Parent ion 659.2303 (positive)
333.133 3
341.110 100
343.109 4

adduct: [2M+Na]+
formula: C17H19FN2OS
instrument: Bruker timsTOF Pro 2
collision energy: 20 eV
ccs: 242.0
